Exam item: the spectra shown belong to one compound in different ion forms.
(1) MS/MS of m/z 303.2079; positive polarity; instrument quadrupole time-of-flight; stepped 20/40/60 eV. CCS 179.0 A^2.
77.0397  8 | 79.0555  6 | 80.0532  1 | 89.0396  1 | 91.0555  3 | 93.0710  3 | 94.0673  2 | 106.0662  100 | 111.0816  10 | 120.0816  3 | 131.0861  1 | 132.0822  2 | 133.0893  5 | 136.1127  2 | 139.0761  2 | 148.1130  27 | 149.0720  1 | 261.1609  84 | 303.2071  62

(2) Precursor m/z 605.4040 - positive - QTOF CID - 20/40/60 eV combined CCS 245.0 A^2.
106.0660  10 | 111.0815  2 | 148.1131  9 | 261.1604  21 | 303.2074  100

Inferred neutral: 302.2006 from 303.2079 as [M+H]+; 302.1984 from 605.4040 as [2M+H]+
{"formula": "C18H26N2O2", "fragments": "from the [M+H]+ precursor, 261.1609 C15H21N2O2+, 148.1130 C10H14N+, 111.0816 C7H11O+, 106.0662 C7H8N+, 77.0397 C6H5+", "name": "2-methyl-N-({3-[(propan-2-yl)amino]phenyl}methyl)-7-oxabicyclo[2.2.1]heptane-2-carboxamide", "smiles": "CC(C)Nc1cccc(CNC(=O)C2(C)CC3CCC2O3)c1"}
